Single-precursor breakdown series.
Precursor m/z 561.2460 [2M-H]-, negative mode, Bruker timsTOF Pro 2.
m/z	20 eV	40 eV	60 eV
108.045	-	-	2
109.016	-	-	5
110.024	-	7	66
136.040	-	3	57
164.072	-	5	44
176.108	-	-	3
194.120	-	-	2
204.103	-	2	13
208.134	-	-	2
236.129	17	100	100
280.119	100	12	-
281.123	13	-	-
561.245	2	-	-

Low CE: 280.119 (C14H18NO5-) most intense. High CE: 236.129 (C13H18NO3-) most intense.
1. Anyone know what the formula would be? C14H19NO5
2. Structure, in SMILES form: COC1(C)CC(NC(=O)c2ccc(C(=O)O)o2)C1(C)C
